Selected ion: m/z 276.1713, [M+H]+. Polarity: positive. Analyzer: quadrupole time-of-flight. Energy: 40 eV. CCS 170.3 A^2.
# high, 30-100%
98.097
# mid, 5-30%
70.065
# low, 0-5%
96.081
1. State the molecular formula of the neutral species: C15H21N3O2
2. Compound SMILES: CNC(=O)c1cccc(NC(=O)CN2CCCCC2)c1
